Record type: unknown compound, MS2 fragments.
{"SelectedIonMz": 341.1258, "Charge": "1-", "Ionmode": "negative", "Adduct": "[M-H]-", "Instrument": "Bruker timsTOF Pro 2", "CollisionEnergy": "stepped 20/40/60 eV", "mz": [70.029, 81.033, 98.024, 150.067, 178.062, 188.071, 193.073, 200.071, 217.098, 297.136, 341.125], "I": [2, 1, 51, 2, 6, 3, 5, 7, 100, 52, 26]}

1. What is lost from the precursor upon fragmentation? CO2 (carbon dioxide) to 297.136
2. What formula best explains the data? C17H18N4O4
3. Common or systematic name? 2-[3-(1-benzyl-5-oxopyrrolidine-3-amido)-1H-pyrazol-1-yl]acetic acid
4. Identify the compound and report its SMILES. O=C(O)Cn1ccc(NC(=O)C2CC(=O)N(Cc3ccccc3)C2)n1
